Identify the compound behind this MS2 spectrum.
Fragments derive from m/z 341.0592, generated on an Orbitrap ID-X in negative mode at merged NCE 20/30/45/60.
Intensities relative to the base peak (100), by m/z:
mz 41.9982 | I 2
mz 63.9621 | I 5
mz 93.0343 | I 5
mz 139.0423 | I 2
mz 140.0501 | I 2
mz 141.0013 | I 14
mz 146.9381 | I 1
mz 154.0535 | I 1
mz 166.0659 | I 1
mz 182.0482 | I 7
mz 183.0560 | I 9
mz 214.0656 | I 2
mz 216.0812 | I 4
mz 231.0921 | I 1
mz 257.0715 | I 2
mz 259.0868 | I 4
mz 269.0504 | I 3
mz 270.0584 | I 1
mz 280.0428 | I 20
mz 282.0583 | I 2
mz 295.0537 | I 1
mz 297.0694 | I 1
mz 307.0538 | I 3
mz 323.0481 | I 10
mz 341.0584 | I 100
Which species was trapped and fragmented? [M-H]-. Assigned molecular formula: C17H14N2O4S. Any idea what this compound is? oxamflatin. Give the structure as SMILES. O=C(C=CC#Cc1cccc(NS(=O)(=O)c2ccccc2)c1)NO.
